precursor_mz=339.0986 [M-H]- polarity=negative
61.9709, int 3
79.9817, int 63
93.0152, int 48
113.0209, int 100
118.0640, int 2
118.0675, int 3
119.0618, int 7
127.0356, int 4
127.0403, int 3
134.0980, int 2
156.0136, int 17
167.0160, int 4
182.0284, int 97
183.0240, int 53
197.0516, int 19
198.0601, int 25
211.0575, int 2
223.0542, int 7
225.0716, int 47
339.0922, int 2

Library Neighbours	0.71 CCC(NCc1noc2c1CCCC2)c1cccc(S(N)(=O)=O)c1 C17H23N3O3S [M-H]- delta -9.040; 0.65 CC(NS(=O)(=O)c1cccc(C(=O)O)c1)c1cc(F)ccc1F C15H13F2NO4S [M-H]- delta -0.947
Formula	C16H18F2N2O2S
Precursor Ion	C16H17F2N2O2S-
Fragments	182.0284 C8H8NO2S-, 113.0209 C6H3F2-, 79.9817 H2NO2S-
Rdbe	8
Smiles	c1ccc(S(N)(=O)=O)cc1C(CC)NCc1cc(F)ccc1F
Instrument	Bruker timsTOF Pro 2
Collision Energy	40 eV
Ccs	180.9
